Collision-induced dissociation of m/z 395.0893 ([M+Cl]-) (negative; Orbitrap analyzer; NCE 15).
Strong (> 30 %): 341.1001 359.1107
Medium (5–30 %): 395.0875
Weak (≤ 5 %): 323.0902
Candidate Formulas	C13H29O5PS2 (+1.4 ppm), C17H26Cl2N2S (+1.5 ppm), C19H20O7 (-2.8 ppm), C11H22ClFN4O6 (-3.6 ppm); 52 CHNOPSFCl formulas within 5 ppm
Formula	C19H20O7
Fragments	359.1107 C19H19O7-, 341.1001 C19H17O6-
Neutral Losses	ClH (hydrogen chloride) to 359.1107
Smiles	CC1CC(=O)C2C(O)(C1)CC(O)C13OC21C(=O)c1cccc(O)c1C3O
